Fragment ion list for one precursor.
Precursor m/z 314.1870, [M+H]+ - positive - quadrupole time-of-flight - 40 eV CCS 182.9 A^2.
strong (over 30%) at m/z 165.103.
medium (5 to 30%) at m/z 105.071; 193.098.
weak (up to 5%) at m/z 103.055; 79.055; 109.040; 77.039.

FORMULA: C18H23N3O2
SMILES: CC(C)(C)c1ccc(=O)n(CC(=O)NCc2ccc(C)cc2)n1
